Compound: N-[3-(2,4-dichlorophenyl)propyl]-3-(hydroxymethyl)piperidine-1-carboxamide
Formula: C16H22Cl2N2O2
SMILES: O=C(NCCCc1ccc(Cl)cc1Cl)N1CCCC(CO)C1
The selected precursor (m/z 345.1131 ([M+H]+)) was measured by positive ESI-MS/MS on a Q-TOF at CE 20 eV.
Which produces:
98.096 (6%)
116.107 (100%)
142.087 (15%)
204.034 (3%)
345.114 (69%)
